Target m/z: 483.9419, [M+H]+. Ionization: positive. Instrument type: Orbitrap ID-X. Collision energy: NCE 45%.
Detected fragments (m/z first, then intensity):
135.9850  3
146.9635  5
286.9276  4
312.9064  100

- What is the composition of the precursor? C18H12Cl2N3O3S3+
- Annotate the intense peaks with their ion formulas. 312.9064 C11H3Cl2N2OS2+, 286.9276 C10H5Cl2N2S2+
- Neutral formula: C18H11Cl2N3O3S3
- RDBE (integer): 14
- Annotated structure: CS(=O)(=O)c1ccc(NC(=O)c2cc(C#N)c(Sc3c(Cl)cncc3Cl)s2)cc1
